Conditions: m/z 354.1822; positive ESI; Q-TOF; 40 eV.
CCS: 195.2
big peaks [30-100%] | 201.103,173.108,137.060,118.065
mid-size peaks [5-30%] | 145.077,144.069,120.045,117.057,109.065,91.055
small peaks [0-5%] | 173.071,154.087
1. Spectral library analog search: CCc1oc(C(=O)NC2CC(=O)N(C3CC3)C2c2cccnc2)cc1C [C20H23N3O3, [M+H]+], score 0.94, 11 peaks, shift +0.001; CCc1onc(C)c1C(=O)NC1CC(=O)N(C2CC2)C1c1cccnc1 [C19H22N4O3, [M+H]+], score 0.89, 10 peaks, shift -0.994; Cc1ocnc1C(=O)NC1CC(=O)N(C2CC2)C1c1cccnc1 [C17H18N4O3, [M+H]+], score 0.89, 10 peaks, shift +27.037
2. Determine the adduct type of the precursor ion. [M+H]+
3. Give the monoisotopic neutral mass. 353.1739
4. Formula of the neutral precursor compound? C20H23N3O3
5. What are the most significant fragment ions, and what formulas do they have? 201.103 C12H13N2O+; 173.108 C11H13N2+; 118.065 C8H8N+
6. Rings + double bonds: 11
7. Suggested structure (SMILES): CC(C)c1ccoc1C(=O)NC1CC(=O)N(C2CC2)C1c1cccnc1
8. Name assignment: N-[(2S,3R)-1-cyclopropyl-5-oxo-2-(pyridin-3-yl)pyrrolidin-3-yl]-3-(propan-2-yl)furan-2-carboxamide
